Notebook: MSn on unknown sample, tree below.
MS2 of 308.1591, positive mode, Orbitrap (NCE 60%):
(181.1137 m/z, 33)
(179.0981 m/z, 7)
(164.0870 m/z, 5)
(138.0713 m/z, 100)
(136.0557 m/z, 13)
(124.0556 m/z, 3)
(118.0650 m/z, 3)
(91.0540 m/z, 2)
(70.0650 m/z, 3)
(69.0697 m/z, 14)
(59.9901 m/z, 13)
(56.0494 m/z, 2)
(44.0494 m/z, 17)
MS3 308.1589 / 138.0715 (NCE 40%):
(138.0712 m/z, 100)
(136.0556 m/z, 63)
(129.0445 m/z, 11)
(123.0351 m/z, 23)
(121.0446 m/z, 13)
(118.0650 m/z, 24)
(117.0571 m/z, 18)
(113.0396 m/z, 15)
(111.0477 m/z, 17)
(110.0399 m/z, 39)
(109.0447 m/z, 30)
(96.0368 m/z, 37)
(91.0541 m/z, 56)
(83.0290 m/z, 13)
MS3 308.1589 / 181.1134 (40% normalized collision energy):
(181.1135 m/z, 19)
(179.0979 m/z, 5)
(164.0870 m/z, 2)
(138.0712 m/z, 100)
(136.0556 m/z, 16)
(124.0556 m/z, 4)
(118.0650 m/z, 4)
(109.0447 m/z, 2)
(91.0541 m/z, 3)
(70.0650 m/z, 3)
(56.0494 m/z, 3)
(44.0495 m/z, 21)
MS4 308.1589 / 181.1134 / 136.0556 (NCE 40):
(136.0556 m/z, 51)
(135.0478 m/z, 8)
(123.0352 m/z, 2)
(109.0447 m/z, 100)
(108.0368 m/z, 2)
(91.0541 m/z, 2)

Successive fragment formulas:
C16H23FN3S+, minus C8H14N2S gives C8H9FN+
C16H23FN3S+, minus C6H9NS gives C10H14FN2+, minus C2H7N gives C8H7FN+
{"adduct": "[M+H]+", "formula": "C16H22FN3S", "smiles": "Fc1ccc(N2CCN(C(=S)NC3CCCC3)CC2)cc1", "name": "N-cyclopentyl-4-(4-fluorophenyl)piperazine-1-carbothioamide"}
